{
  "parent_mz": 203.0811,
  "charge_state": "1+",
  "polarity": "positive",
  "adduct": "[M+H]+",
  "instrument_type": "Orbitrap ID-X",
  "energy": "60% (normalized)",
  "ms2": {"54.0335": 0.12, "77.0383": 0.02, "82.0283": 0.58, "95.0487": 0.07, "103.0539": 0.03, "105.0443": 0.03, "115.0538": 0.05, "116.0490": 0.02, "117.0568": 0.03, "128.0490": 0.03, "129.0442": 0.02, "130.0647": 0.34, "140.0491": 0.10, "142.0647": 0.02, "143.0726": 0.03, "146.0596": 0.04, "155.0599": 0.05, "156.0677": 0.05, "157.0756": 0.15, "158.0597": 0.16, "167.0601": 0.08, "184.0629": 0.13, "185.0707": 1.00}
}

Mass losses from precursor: H2O (water) to 185.0707; H4O2 (two waters) to 167.0601
Elemental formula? C11H10N2O2
Any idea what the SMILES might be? O=c1c2ccccc2nc2n1CCC2O
Proper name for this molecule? Vasicinone
Organisms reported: Justicia adhatoda, Peganum harmala, Peganum nigellastrum, Nitraria sibirica and others
